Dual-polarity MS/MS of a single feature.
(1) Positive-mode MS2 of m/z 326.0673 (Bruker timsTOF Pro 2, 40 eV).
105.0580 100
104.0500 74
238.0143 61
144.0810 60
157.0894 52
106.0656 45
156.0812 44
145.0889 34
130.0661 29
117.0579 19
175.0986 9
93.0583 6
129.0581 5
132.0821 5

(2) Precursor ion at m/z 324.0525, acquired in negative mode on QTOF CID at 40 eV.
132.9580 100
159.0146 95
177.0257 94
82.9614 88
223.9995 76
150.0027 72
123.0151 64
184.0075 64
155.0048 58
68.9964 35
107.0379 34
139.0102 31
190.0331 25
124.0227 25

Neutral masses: 325.0600 from 326.0673 as [M+H]+; 325.0598 from 324.0525 as [M-H]-.
Formula: C12H14F3NO4S
Fragments: from the [M-H]- precursor, 223.9995 C7H5F3NO2S-; 155.0048 C6H5NO2S-; 132.9580 CF3O2S-; 123.0151 C6H5NS-; 68.9964 CF3-
Name: (3-{[(2-trifluoromethanesulfonylphenyl)amino]methyl}oxetan-3-yl)methanol
Smiles: O=S(=O)(c1ccccc1NCC1(CO)COC1)C(F)(F)F
